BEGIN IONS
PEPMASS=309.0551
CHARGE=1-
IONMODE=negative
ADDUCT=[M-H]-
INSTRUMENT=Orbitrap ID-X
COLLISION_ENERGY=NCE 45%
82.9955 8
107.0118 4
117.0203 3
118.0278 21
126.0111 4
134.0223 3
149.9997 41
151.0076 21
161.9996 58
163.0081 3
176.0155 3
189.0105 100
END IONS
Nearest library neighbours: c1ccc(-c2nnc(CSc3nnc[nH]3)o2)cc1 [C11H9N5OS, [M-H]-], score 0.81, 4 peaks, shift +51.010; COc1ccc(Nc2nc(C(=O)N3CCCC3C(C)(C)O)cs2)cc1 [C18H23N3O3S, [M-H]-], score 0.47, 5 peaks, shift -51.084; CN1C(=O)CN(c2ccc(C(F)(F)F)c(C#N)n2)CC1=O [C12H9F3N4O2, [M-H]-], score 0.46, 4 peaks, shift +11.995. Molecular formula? C14H10N6OS. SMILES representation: [nH]1cnc2ncnc(SCc3nnc(-c4ccccc4)o3)c12. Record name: 6-{[(5-phenyl-1,3,4-oxadiazol-2-yl)methyl]sulfanyl}-9H-purine.
